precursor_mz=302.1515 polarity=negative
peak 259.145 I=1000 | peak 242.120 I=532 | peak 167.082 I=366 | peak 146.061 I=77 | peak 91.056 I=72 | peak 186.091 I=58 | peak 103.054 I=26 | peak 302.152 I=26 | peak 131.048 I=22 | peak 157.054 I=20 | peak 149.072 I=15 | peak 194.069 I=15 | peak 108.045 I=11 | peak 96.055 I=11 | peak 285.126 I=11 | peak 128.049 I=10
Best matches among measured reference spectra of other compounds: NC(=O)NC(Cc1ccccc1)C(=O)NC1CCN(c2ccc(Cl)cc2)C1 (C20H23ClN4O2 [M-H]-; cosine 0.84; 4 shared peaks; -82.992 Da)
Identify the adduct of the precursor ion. [M-H]-
Q: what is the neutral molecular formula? C16H21N3O3
Structural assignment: NC(=O)NC(Cc1ccccc1)C(=O)NC1CC2CCC1O2
MS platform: Bruker timsTOF Pro 2
Energy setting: 20/40/60 eV combined
Collision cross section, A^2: 175.8
